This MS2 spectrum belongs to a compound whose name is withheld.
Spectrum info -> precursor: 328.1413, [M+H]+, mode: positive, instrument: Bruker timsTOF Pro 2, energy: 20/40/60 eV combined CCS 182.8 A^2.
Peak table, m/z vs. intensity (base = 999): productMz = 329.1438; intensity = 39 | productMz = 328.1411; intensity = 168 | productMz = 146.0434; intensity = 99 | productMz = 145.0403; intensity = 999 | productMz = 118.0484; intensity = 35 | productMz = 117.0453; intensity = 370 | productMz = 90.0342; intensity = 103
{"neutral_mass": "327.1331", "precursor_ion": "C16H18N5O3+", "fragments": "145.0403 C8H5N2O+, 117.0453 C7H5N2+, 90.0342 C6H4N+", "formula": "C16H17N5O3", "rdbe": "11", "groups": "amide, pyridine, morpholine", "smiles": "Cc1noc(C2CN(C(=O)c3cc4cccnc4[nH]3)CC(C)O2)n1"}
